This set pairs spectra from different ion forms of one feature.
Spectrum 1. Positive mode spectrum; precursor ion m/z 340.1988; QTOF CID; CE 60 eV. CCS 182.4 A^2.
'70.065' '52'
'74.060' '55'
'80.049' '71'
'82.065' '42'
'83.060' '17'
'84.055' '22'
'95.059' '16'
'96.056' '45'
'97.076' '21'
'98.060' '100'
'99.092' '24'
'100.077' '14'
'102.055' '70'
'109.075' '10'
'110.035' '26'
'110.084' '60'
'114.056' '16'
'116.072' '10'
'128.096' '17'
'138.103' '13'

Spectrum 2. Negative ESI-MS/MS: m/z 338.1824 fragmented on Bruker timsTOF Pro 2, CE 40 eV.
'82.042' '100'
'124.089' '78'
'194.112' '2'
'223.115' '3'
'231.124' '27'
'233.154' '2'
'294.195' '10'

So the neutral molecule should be 339.1915 from 340.1988 as [M+H]+; 339.1897 from 338.1824 as [M-H]-.
{"formula": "C15H25N5O4", "fragments": "from the [M+H]+ precursor, 110.084 C6H10N2+, 102.055 C4H8NO2+, 98.060 C5H8NO+, 80.049 C5H6N+, 74.060 C3H8NO+", "smiles": "CCCn1[nH]ccc1=NC(=O)CN1CC(O)C(N(C)CC(=O)O)C1"}
